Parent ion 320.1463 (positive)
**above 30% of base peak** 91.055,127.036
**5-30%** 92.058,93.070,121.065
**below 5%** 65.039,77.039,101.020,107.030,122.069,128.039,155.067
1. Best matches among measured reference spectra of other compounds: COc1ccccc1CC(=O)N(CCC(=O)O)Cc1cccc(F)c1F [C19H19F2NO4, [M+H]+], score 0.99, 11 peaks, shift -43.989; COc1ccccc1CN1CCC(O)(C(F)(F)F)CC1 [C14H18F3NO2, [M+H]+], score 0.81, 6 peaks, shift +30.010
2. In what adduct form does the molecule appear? [M+H]+
3. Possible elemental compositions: C18H19F2NO2 (+2.0 ppm), C9H21N9S2 (+9.1 ppm), C13H17F4N5 (-9.4 ppm); 39 CHNOPSFCl formulas within 10 ppm
4. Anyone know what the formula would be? C18H19F2NO2
5. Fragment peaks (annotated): 121.065 C8H9O+, 93.070 C7H9+, 91.055 C7H7+
6. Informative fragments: 91.055 = benzyl/tropylium
7. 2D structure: COc1ccccc1CC(=O)NC(C)(C)c1ccc(F)c(F)c1
8. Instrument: Bruker timsTOF Pro 2
9. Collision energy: 60 eV
10. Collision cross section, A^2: 172.9
